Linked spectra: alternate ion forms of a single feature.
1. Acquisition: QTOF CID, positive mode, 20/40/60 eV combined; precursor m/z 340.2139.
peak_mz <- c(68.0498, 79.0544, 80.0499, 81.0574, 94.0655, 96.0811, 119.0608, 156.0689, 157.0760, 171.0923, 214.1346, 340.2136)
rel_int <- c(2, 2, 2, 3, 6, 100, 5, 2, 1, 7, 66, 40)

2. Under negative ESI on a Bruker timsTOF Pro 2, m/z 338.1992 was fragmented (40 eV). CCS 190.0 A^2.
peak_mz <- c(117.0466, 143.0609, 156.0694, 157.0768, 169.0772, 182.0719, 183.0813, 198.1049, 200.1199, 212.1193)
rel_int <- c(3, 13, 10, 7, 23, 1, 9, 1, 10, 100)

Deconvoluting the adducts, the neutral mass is 339.2066 from 340.2139 as [M+H]+; 339.2065 from 338.1992 as [M-H]-.
FORMULA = C19H25N5O
FRAGMENTS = from the [M-H]- precursor, 212.1193 C13H14N3-, 200.1199 C12H14N3-, 169.0772 C11H9N2-, 156.0694 C10H8N2-, 143.0609 C9H7N2-
SMILES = CCCCc1noc(CN2CCC(c3nc4ccccc4[nH]3)CC2)n1
